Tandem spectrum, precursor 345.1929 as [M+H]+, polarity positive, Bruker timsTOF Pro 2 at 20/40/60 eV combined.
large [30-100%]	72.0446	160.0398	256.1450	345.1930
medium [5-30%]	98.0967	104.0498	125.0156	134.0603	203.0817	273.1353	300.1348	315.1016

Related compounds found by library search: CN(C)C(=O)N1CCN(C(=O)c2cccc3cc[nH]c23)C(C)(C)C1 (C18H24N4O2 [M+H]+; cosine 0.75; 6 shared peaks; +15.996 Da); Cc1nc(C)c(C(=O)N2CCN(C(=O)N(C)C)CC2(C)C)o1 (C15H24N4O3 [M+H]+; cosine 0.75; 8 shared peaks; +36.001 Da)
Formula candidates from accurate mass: C13H27F3N4OS (-0.4 ppm), C18H24N4O3 (+2.3 ppm), C18H24F4N2 (-5.6 ppm), C15H30F2O4S (+6.8 ppm); 41 CHNOPSFCl formulas within 10 ppm
Deduce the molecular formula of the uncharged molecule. C18H24N4O3
Propose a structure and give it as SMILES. Cc1ccc2oc(C(=O)N3CCN(C(=O)N(C)C)CC3(C)C)cc2n1
